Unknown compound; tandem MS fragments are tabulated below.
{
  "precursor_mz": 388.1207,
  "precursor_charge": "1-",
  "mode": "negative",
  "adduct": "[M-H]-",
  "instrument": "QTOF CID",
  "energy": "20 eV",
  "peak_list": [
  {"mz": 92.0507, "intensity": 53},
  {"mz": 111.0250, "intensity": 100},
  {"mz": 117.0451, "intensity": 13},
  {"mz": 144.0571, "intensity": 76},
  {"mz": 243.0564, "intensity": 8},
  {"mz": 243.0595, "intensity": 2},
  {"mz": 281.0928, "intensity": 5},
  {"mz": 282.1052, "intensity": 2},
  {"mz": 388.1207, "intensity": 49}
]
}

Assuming [M-H]-, subtracting the adduct gives 388.1207 + 1.0073 = 389.1280 Da for the neutral.
Candidates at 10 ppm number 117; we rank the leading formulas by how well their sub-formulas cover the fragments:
C16H17ClFN9 +0.1 ppm, 100%
C13H20FN7O4S -0.4 ppm, 100%
C21H16FN5O2 -2.1 ppm, 100%
C14H21F2N7S2 +3.0 ppm, 100%
C21H16FN5O2 and C16H17ClFN9 explain the fragments about equally well. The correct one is C21H16FN5O2 (-2.1 ppm, RDBE 16).
The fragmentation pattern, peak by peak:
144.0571 C8H6N3-, loss of C13H9FN2O2
117.0451 C7H5N2-, loss of C14H10FN3O2
111.0250 C6H4FO-, loss of C15H11N5O
92.0507 C6H6N-, loss of C15H9FN4O2
Structural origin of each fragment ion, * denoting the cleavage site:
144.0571 *c1cnn(-c2ccccc2)n1
111.0250 *Oc1cccc(F)c1
92.0507 *Cc1cccnc1*
Identified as N-{[2-(3-fluorophenoxy)pyridin-3-yl]methyl}-2-phenyl-2H-1,2,3-triazole-4-carboxamide (C21H16FN5O2); SMILES: O=C(NCc1cccnc1Oc1cccc(F)c1)c1cnn(-c2ccccc2)n1
